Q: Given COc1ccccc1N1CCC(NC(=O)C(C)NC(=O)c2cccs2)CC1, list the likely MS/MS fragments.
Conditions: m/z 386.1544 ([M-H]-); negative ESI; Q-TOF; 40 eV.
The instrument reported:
strong (>30%): 82.996 287.128 302.152
medium (5-30%): 113.035 259.145 274.156
CCS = 193.4
